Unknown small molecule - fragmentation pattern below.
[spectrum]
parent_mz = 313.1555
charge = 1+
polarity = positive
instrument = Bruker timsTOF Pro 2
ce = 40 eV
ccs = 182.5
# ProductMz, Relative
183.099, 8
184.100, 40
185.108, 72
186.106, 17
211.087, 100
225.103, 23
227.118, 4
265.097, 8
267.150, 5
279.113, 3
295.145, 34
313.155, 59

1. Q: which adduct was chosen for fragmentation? [M+H]+
2. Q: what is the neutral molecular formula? C18H20N2O3
3. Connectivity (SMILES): Cc1ccc(-c2ccncc2)cc1NC(=O)CC(C)(C)C(=O)O
